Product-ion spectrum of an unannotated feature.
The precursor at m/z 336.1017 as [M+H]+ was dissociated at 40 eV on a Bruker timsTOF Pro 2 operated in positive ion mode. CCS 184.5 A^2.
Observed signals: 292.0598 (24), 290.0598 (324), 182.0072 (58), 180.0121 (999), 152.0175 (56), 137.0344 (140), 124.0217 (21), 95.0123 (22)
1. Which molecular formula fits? C15H17N3O4S
2. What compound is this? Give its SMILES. CCOC(=O)c1c(NC(=O)c2ccc(=O)n(C)n2)sc(C)c1C
